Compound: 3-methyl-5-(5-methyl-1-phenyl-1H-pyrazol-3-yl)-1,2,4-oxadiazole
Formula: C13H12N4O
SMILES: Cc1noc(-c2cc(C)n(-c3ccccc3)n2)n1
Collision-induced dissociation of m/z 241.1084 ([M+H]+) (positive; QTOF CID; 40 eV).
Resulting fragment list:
-----
77.040: 5%
89.040: 15%
103.055: 8%
104.052: 3%
115.043: 7%
116.051: 27%
118.066: 4%
130.066: 22%
142.054: 100%
155.061: 7%
156.069: 10%
157.076: 6%
184.088: 7%
185.072: 80%
-----
CCS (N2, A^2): 154.3
